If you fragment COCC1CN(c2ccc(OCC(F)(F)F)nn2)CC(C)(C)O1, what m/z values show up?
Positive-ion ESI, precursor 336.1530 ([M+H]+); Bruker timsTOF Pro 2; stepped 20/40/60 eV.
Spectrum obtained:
(336.1540; 100.0)[C14H21F3N3O3+] (206.0543; 16.8)[C7H7F3N3O+] (232.0696; 15.5)[C9H9F3N3O+] (304.1274; 12.1)[C13H17F3N3O2+] (218.0540; 6.9)[C8H7F3N3O+] (260.1013; 6.6)[C11H13F3N3O+] (264.0959; 6.0)[C10H13F3N3O2+] (318.1428; 5.3)[C14H19F3N3O2+] (244.0695; 4.6)[C10H9F3N3O+] (178.0980; 3.5)[C9H12N3O+] (248.1008; 3.3)[C10H13F3N3O+] (79.0291; 2.6)[C4H3N2+]
Collision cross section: 172.1
